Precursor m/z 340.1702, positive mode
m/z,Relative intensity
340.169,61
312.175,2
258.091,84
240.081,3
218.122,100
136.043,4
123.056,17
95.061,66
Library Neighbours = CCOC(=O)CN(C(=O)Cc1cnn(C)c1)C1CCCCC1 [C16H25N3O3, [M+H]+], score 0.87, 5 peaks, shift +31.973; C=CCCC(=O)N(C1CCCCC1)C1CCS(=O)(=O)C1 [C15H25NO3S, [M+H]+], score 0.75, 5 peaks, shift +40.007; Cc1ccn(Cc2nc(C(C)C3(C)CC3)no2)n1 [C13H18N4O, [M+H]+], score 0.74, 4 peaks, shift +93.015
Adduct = [M+H]+
Candidate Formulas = C13H23F6NO2 (-1.1 ppm), C16H25N3O3S (+3.7 ppm), C14H27F2N3S2 (+4.4 ppm); 39 CHNOPSFCl formulas within 10 ppm
Formula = C16H25N3O3S
Fragments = 258.091 C10H16N3O3S+, 218.122 C10H20NO2S+, 95.061 C5H7N2+
Groups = amide, sulfone, pyrazole
Smiles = C1C(N(C(=O)Cc2ccn(C)n2)C2CCCCC2)CCS1(=O)=O
Name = N-cyclohexyl-N-(1,1-dioxo-1lambda6-thiolan-3-yl)-2-(1-methyl-1H-pyrazol-3-yl)acetamide
Instrument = Bruker timsTOF Pro 2
Collision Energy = 20 eV
Ccs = 179.8
